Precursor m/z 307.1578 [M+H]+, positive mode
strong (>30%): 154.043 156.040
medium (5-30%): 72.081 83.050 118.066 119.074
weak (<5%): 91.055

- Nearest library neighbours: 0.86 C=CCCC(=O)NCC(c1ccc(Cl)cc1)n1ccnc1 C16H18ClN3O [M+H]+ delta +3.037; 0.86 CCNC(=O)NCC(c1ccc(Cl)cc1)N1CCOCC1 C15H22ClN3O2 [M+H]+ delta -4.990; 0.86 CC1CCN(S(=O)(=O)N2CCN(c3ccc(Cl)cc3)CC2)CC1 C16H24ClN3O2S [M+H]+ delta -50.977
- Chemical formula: C17H23ClN2O
- Proper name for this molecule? N-[2-(2-chlorophenyl)-2-(pyrrolidin-1-yl)ethyl]cyclobutanecarboxamide
- SMILES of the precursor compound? c1cccc(C(CNC(=O)C2CCC2)N2CCCC2)c1Cl
- MS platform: Bruker timsTOF Pro 2
- CE: 40 eV
- Collision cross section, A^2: 171.3
